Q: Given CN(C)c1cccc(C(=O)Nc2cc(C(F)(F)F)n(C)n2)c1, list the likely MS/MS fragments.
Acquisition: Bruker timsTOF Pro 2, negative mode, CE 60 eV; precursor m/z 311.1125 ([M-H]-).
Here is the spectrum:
s, 30-100%: 100.001 176.008
m, 5-30%: 279.050 295.082
w, 0-5%: 127.995 190.022
CCS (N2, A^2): 175.7
